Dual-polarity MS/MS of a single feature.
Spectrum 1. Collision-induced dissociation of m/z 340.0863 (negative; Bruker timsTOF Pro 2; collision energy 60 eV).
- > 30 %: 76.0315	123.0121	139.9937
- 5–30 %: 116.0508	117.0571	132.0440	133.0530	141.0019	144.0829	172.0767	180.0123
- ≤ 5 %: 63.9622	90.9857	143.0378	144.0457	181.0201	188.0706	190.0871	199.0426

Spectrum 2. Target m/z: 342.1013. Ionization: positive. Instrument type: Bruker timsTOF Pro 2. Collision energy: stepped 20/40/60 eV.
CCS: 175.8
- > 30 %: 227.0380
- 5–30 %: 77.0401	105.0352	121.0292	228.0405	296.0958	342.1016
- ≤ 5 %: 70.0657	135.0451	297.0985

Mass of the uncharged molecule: 341.0936 from 340.0863 as [M-H]-, 341.0940 from 342.1013 as [M+H]+.
Molecular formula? C15H19NO6S
Key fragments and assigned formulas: from the [M-H]- precursor, 180.0123 C8H6NO2S-, 139.9937 C6H4O2S-, 133.0530 C8H7NO-, 123.0121 C3H7O3S-, 76.0315 C6H4-
Annotation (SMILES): COCCS(=O)(=O)c1ccc(C(=O)N2CCCC2C(=O)O)cc1
